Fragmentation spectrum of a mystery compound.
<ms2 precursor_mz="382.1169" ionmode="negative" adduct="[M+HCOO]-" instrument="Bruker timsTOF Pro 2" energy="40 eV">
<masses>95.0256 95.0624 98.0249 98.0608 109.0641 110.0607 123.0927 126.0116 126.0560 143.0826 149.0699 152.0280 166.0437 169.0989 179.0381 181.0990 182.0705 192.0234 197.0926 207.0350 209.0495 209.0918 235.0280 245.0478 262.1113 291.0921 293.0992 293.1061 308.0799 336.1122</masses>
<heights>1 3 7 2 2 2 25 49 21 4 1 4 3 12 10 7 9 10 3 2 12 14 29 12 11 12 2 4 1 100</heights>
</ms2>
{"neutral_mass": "337.1193", "formula": "C16H20ClN3O3", "rdbe": "8", "smiles": "c1(Cl)cccc(N2CCC(NC(=O)NC3(CO)CCC3)C2=O)c1"}
